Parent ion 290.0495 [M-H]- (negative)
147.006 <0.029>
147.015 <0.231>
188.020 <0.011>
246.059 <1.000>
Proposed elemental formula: C14H13NO4S
Which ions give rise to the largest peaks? 246.059 C13H12NO2S-; 147.015 C8H5NS-
What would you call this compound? 5-[(2S)-oxolane-2-amido]-1-benzothiophene-2-carboxylic acid
Structural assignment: c1c(C(=O)O)sc2ccc(NC(=O)C3CCCO3)cc12
Instrument: Bruker timsTOF Pro 2
Which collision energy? stepped 20/40/60 eV
Collision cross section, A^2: 188.3
